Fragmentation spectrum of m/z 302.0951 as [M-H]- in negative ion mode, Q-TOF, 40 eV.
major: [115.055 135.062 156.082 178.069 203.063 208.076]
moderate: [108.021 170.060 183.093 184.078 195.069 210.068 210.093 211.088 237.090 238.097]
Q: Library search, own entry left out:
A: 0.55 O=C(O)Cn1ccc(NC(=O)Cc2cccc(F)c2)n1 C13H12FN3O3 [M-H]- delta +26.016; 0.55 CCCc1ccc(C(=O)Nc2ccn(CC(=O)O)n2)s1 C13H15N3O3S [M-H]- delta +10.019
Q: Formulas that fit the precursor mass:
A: C15H14FN3O3 (+1.5 ppm), C12H18ClF4NO (+3.5 ppm), C12H21ClF3NS (-3.8 ppm), C18H13N3O2 (+5.3 ppm); 47 CHNOPSFCl formulas within 10 ppm
Q: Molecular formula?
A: C15H14FN3O3
Q: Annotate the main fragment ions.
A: 238.097 C14H12N3O-, 237.090 C14H11N3O-, 211.088 C13H11N2O-, 178.069 C10H9FNO-, 135.062 C9H8F-, 115.055 C9H7-, 108.021 C4H2N3O-
Q: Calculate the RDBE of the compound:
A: 10
Q: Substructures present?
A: carboxylic acid, amide, benzene ring, pyrazole, aryl fluoride
Q: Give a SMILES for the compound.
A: O=C(O)Cn1ccc(NC(=O)C2(c3cccc(F)c3)CC2)n1
